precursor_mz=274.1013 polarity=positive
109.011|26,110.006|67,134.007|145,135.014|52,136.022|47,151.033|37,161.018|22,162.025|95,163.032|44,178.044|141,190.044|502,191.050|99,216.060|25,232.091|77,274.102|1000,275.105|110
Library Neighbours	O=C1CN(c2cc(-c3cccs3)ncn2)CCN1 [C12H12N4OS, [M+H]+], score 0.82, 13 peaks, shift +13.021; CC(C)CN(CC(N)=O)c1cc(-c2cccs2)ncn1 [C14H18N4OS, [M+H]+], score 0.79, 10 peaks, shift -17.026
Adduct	[M+H]+
Formula	C14H15N3OS
Fragments	190.044 C9H8N3S+, 178.044 C8H8N3S+, 162.025 C8H6N2S+
Smiles	OC12CC1CCN(c1cc(-c3cccs3)ncn1)C2
Instrument	Bruker timsTOF Pro 2
Collision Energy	20/40/60 eV combined
Ccs	163.3
